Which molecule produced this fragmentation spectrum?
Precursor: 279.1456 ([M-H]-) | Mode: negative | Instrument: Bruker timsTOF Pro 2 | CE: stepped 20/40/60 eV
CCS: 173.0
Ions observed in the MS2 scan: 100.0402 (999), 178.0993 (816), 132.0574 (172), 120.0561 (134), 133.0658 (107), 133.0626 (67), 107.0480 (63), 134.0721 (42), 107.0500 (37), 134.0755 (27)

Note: [M-H]- assumed; M = 279.1456 + 1.0073 = 280.1529 Da.
The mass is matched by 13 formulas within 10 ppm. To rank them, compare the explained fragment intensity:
C13H20N4O3 -2.4 ppm, 100%
C9H16N10O +7.2 ppm, 100%
C11H25N2O4P -8.3 ppm, 89%
C10H21FN4O4 -6.4 ppm, 87%
C12H25ClN2O3 -8.9 ppm, 87%
Spectrum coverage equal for C13H20N4O3 and C9H16N10O. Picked C13H20N4O3, -2.4 ppm, RDBE 6.
Formulas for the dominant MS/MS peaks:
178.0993 C9H12N3O-, loss of C4H7NO2
132.0574 C7H6N3-, loss of C6H13NO3
120.0561 C6H6N3-, loss of C7H13NO3
100.0402 C4H6NO2-, loss of C9H13N3O
Substructure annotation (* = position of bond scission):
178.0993 *Nc1ccc(N2CCOCC2)nc1
100.0402 *C(=O)NCC(C)O
All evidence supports C13H20N4O3 with the connectivity CC(O)CNC(=O)Nc1ccc(N2CCOCC2)nc1.
